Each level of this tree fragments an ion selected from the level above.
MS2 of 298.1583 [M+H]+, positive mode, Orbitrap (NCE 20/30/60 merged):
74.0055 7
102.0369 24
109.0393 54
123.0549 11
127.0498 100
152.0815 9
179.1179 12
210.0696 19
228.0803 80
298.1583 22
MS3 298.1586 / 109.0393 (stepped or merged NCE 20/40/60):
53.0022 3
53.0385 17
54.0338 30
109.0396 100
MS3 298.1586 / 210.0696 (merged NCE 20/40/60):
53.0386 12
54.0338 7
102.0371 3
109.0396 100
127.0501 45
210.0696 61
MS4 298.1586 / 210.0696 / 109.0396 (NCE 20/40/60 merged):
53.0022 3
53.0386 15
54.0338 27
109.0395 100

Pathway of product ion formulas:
C14H24N3O2S+, minus C9H19NOS gives C5H5N2O+
C14H24N3O2S+, minus C5H12O gives C9H12N3OS+, minus C4H7NS gives C5H5N2O+
Anyone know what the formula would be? C14H23N3O2S
Name: 4-[3-methyl-1-(pentan-3-yl)-1H-pyrazole-5-carbonyl]-1lambda4-thiomorpholin-1-one
Q: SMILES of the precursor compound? CCC(CC)n1nc(C)cc1C(=O)N1CC[S+]([O-])CC1
